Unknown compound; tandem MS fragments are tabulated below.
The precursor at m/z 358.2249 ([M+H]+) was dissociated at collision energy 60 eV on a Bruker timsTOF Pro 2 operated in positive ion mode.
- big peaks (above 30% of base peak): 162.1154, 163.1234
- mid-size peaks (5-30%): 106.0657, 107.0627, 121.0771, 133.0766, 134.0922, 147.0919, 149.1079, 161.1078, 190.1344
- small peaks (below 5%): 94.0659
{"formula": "C19H27N5O2", "smiles": "CCn1cc(OC2CN(Cc3ccc(N4CCCC4)nc3)CC2O)cn1"}
